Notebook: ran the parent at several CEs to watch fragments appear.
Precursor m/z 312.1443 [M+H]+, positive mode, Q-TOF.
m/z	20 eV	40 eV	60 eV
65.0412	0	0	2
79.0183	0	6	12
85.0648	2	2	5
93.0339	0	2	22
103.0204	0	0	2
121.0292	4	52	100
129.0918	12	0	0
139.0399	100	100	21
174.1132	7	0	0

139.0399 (C7H7O3+) is most intense at low collision energy but is overtaken by 121.0292 (C7H5O2+) at high collision energy.
1. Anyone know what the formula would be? C15H21NO6
2. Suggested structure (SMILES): Cc1oc(CNC(=O)C(C)OCC2CCCO2)cc1C(=O)O
